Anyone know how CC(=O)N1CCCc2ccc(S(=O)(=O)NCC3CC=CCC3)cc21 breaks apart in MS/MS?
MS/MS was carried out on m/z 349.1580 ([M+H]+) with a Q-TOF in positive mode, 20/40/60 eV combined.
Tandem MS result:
349.158   0.39 [C18H25N2O3S+]; 267.080   0.19 [C12H15N2O3S+]; 256.079   0.08 [C15H14NOS+]; 255.080   0.34 [C11H15N2O3S+]; 238.054   0.30 [C11H12NO3S+]; 222.059   0.05 [C11H12NO2S+]; 174.092   1.00 [C11H12NO+]; 146.061   0.46 [C9H8NO+]; 133.076   0.09; 132.081   0.30 [C9H10N+]; 131.073   0.05 [C9H9N+]; 118.065   0.06 [C8H8N+]; 117.058   0.12 [C8H7N+]; 110.097   0.07 [C7H12N+]; 105.070   0.10 [C8H9+]; 104.050   0.06 [C7H6N+]; 95.086   0.31 [C7H11+]; 93.070   0.04 [C7H9+]; 77.039   0.04 [C6H5+]; 67.054   0.06 [C5H7+]
Collision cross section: 190.4
